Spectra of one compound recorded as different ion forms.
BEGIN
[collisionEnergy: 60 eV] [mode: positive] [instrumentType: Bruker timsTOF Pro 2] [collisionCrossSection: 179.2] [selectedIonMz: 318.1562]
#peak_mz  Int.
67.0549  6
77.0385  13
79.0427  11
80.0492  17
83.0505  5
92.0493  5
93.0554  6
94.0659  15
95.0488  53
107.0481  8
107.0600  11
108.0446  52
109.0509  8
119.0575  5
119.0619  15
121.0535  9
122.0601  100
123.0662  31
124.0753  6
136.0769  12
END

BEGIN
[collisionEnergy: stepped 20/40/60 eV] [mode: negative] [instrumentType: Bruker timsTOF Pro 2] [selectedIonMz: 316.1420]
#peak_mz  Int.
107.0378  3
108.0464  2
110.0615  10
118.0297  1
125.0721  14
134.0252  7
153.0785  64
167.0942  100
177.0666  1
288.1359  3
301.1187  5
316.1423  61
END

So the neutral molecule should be 317.1489 from 318.1562 as [M+H]+, 317.1493 from 316.1420 as [M-H]-.
FORMULA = C15H19N5O3
FRAGMENTS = from the [M-H]- precursor, 301.1187 C14H15N5O3-; 167.0942 C7H11N4O-; 153.0785 C6H9N4O-; 134.0252 C7H4NO2-; 110.0615 C6H8NO-
SMILES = COc1ccc(NC(=O)Cn2nnnc2C2CCOCC2)cc1
